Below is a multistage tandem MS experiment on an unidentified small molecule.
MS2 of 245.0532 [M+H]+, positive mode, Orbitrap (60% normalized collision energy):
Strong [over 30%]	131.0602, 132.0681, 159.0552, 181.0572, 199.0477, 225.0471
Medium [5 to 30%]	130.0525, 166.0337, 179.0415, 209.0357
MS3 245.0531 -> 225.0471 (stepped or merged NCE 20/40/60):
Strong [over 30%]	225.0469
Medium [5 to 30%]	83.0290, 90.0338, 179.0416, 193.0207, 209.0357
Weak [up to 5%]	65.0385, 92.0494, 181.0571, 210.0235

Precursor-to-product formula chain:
C10H8F3N2O2+ -(FH)-> C10H7F2N2O2+
What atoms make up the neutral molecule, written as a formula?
C10H7F3N2O2
Propose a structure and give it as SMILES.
FC(F)(F)c1nc2cc(C(=O)O)ccc2n1C
